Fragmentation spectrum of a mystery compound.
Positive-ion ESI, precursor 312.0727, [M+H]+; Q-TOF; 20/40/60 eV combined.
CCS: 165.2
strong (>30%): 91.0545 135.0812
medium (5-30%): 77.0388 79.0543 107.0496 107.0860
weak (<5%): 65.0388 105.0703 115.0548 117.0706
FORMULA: C14H17NO3S2
NAME: 4-{[(2-ethoxyphenyl)methanesulfonyl]methyl}-2-methyl-1,3-thiazole
SMILES: c1ccc(CS(=O)(=O)Cc2csc(C)n2)c(OCC)c1
